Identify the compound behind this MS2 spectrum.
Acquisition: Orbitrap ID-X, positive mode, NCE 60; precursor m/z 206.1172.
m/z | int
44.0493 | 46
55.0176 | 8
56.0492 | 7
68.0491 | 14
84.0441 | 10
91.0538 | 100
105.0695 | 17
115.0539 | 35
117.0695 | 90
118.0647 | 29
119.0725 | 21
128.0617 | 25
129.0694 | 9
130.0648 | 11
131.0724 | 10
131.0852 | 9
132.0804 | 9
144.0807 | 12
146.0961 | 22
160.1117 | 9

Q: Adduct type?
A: [M+H]+
Q: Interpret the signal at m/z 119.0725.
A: C8H9N+
Q: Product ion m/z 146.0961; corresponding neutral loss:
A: C2H4O2
Q: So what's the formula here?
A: C12H15NO2
Q: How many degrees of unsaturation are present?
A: 6
Q: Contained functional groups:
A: carboxylic acid, secondary amine, benzene ring, piperidine
Q: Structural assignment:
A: O=C(O)C1CNCC(c2ccccc2)C1
